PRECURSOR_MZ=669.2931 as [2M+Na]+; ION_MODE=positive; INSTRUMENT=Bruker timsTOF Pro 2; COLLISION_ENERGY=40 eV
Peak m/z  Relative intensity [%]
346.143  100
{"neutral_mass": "323.1533", "formula": "C17H22FNO4", "precursor_ion": "C34H44F2N2NaO8+"}
